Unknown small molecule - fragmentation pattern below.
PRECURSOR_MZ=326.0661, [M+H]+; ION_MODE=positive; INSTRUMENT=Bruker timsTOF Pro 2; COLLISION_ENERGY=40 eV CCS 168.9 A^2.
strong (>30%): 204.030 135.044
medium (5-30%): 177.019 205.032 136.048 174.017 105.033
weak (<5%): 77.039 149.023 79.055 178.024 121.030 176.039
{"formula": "C17H11NO6", "name": "2-[(1,3-dioxaindan-5-yl)methyl]-1,3-dioxo-2,3-dihydro-1H-isoindole-5-carboxylic acid", "smiles": "O=C(O)c1ccc2c(c1)C(=O)N(Cc1ccc3c(c1)OCO3)C2=O"}
